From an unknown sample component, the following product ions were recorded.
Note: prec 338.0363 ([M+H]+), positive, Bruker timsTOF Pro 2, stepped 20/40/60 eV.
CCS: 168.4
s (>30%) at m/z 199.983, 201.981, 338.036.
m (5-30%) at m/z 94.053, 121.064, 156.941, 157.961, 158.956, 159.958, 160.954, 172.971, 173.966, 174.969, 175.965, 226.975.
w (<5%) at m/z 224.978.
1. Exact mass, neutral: 337.0287
2. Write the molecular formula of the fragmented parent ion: C11H13BrN7O+
3. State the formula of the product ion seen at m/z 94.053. C5H6N2+
4. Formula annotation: C11H12BrN7O
5. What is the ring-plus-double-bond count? 9
6. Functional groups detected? lactam; pyrimidine; aryl bromide
7. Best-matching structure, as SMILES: CN(Cc1nnc2n1CCNC2=O)c1ncc(Br)cn1
